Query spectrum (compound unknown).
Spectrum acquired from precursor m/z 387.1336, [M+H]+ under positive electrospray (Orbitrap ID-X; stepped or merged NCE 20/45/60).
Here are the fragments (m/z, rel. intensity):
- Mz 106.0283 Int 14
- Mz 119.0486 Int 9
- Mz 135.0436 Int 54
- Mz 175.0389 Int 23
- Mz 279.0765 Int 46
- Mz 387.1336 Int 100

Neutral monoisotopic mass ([M+H]+): 387.1336 - 1.0073 = 386.1263 Da
Even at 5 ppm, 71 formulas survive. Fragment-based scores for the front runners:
C13H16F2N8O4 +0.2 ppm, 100%
C15H22N4O6S +0.8 ppm, 100%
C23H18N2O4 -0.9 ppm, 100%
Result: C23H18N2O4 (-0.9 ppm, RDBE 16). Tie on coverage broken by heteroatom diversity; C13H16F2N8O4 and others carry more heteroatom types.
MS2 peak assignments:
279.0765 C16H11N2O3+, loss of C7H8O
135.0436 C8H7O2+, loss of C15H12N2O2; methylenedioxybenzyl or methoxybenzoyl
119.0486 C8H7O+, loss of C15H12N2O3
106.0283 C6H4NO+, loss of C17H15NO3
Which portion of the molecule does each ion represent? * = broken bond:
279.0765 *C(=O)c1oc2cc(NC(=O)c3ccncc3)ccc2c1C
135.0436 *C(=O)c1ccc(OC)cc1
106.0283 *C(=O)c1ccncc1
These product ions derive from COc1ccc(C(=O)c2oc3cc(NC(=O)c4ccncc4)ccc3c2C)cc1, molecular formula C23H18N2O4.
